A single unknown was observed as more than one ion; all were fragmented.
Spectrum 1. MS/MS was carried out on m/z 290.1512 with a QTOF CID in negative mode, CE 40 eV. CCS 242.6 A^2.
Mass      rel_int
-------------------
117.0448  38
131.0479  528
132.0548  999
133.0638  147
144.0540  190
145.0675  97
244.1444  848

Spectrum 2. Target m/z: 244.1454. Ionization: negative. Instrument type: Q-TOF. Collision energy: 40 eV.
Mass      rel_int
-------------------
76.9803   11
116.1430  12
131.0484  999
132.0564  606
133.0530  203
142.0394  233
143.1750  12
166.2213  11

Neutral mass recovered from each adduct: 245.1530 from 290.1512 as [M+HCOO]-, 245.1527 from 244.1454 as [M-H]-.
1. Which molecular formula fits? C14H19N3O
2. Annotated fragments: from the [M-H]- precursor, 132.0564 C7H6N3-
3. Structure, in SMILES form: CC1OCCC1CCNc1nc2ccccc2[nH]1
